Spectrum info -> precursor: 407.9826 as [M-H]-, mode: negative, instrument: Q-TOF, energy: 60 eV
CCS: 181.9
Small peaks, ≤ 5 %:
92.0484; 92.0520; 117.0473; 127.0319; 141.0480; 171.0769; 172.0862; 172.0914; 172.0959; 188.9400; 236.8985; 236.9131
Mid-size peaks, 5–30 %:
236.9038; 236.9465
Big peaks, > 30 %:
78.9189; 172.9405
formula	C16H13BrFN3O2S
name	4-bromo-3-fluoro-N-(3-methyl-1-phenyl-1H-pyrazol-5-yl)benzene-1-sulfonamide
smiles	c1(-n2nc(C)cc2NS(=O)(=O)c2ccc(Br)c(F)c2)ccccc1
